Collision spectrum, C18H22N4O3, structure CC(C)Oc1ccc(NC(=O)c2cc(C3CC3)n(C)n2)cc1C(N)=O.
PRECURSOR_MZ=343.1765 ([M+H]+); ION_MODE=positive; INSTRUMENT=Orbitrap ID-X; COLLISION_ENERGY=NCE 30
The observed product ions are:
Dominant: 167.0816
Intermediate: 149.0710 [C8H9N2O+], 194.0926, 284.1041 [C15H14N3O3+]
